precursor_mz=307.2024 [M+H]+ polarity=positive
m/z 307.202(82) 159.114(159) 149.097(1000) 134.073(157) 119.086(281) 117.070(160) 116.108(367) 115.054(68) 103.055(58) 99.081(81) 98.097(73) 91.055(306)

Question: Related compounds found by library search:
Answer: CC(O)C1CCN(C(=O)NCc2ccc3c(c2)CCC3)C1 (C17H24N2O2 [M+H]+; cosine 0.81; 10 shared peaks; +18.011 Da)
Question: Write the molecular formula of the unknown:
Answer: C17H26N2O3
Question: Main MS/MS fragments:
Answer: 159.114 C7H15N2O2+; 149.097 C10H13O+; 134.073 C9H10O+; 119.086 C9H11+; 117.070 C9H9+; 116.108 C6H14NO+; 99.081 C6H11O+; 91.055 C7H7+
Question: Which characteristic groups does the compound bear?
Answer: alcohol, methoxy, urea, benzene ring, pyrrolidine
Question: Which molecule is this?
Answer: 2-(hydroxymethyl)-N-[1-(2-methoxy-5-methylphenyl)ethyl]-2-methylpyrrolidine-1-carboxamide
Question: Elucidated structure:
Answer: COc1ccc(C)cc1C(C)NC(=O)N1CCCC1(C)CO
Question: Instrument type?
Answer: Bruker timsTOF Pro 2
Question: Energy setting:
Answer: stepped 20/40/60 eV
Question: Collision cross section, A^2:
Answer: 177.3
